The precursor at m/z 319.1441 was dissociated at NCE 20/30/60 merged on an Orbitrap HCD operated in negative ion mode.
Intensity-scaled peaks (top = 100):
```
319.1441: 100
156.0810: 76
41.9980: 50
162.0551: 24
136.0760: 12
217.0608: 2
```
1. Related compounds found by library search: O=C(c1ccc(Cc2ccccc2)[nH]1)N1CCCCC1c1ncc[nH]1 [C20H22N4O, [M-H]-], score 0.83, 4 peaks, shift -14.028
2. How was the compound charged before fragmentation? [M-H]-
3. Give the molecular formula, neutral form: C20H20N2O2
4. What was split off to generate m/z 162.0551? C11H11N
5. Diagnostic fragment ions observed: 41.9980 = cyanate
6. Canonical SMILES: O=C(NCCc1ccc(O)cc1)C(c1ccccc1)n1cccc1
7. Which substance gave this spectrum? N-[2-(4-hydroxyphenyl)ethyl]-2-phenyl-2-(1H-pyrrol-1-yl)acetamide
